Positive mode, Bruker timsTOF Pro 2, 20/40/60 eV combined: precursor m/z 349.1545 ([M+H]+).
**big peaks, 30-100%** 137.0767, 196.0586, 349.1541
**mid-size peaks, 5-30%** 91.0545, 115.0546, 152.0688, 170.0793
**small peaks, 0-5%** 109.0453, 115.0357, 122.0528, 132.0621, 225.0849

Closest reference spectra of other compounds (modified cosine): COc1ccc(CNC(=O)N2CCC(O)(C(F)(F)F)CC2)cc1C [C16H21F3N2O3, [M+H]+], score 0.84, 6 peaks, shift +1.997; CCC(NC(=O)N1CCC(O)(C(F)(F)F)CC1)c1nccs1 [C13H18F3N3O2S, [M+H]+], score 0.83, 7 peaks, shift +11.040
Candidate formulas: C13H24N4O5S (+1.4 ppm), C16H20F4N2O2 (+3.3 ppm), C21H20F4 (-8.3 ppm), C17H24N4S2 (+8.6 ppm), C22H18F2N2 (+9.8 ppm); 67 CHNOPSFCl formulas within 10 ppm
Based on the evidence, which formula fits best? C16H20F4N2O2
Fragment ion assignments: 196.0586 C7H9F3NO2+, 170.0793 C6H11F3NO+, 137.0767 C6H11F2O+
Molecular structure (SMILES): Cc1cc(CNC(=O)N2CCC(O)(C(F)(F)F)CC2)cc(C)c1F
